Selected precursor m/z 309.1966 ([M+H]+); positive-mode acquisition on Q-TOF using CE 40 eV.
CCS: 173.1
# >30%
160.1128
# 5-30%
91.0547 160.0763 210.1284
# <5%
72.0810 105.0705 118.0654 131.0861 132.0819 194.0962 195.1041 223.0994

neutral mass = 308.1889
precursor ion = C20H25N2O+
fragments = 210.1284 C15H16N+, 160.1128 C11H14N+, 160.0763 C10H10NO+
diagnostic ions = 91.0547 = benzyl/tropylium
formula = C20H24N2O
rdbe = 10
groups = amide, tertiary amine, benzene ring, pyrrolidine
smiles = Cc1cc(C)cc(NC(=O)C(c2ccccc2)N2CCCC2)c1
